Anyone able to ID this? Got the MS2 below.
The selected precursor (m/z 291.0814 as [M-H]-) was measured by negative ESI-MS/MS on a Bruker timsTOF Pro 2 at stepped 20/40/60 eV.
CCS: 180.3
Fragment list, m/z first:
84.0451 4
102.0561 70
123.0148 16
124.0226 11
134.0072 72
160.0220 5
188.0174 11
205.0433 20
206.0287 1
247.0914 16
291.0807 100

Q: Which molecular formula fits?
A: C14H16N2O3S
Q: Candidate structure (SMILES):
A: O=C(O)CCCNC(=O)CCc1nc2ccccc2s1
Q: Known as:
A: 4-[3-(1,3-benzothiazol-2-yl)propanamido]butanoic acid
